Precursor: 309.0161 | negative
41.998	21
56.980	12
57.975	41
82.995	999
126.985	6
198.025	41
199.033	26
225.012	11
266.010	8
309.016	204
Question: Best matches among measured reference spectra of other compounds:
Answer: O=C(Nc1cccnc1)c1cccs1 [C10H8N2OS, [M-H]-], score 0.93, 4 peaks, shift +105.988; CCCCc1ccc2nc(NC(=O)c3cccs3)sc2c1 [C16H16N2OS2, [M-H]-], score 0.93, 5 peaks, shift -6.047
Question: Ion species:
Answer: [M-H]-
Question: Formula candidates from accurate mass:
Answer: C16H10N2OS2 (-0.3 ppm), C10H9F3N2O4S (-0.4 ppm), C14H11ClO6 (-3.4 ppm); 43 CHNOPSFCl formulas within 5 ppm
Question: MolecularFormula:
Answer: C16H10N2OS2
Question: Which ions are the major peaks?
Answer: 198.025 C11H6N2S-, 82.995 C4H3S-
Question: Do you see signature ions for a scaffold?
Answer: 41.998 = cyanate
Question: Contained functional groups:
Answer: amide; benzene ring; thiophene; thiazole
Question: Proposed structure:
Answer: O=C(Nc1nc2c(ccc3ccccc32)s1)c1cccs1
Question: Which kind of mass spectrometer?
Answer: Orbitrap ID-X
Question: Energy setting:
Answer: 45% (normalized)
